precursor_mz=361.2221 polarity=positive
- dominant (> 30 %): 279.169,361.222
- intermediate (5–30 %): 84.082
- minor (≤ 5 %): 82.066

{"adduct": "[M+H]+", "neutral_mass": "360.2137", "formula": "C17H27F3N4O", "smiles": "Cc1nccn1CC1CCCN1C(=O)NC(CC(C)(C)C)C(F)(F)F", "instrument": "Bruker timsTOF Pro 2", "collision_energy": "stepped 20/40/60 eV", "ccs": "181.9"}
